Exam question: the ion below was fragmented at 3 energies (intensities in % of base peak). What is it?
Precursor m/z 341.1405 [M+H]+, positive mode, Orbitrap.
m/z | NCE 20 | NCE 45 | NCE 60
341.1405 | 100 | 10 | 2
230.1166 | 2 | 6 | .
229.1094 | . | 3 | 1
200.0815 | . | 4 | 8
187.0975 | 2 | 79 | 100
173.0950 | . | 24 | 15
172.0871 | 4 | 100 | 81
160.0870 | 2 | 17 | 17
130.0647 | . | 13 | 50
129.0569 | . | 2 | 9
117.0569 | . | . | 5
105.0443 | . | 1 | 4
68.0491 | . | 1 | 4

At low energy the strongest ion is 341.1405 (C18H18FN4O2+), but at high energy 187.0975 (C10H11N4+) outgrows it.
- Formula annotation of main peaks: 187.0975 C10H11N4+; 172.0871 C10H10N3+; 160.0870 C9H10N3+
- Anyone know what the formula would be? C18H17FN4O2
- Structure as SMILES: Cn1nc(-c2ccccn2)cc1CNC(=O)COc1ccccc1F
